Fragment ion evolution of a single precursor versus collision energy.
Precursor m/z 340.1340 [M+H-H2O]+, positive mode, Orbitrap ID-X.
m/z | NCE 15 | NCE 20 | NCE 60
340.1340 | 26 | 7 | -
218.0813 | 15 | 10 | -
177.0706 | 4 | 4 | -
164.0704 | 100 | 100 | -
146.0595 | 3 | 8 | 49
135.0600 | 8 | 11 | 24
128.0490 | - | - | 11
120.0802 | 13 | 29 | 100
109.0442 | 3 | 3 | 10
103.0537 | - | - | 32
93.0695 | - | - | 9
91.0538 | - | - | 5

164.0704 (C9H10NO2+) is most intense at low collision energy but is overtaken by 120.0802 (C8H10N+) at high collision energy.
Formula	C20H20FNO4
Smiles	O=C(CCCC(O)c1ccc(F)cc1)N1C(=O)OCC1c1ccccc1
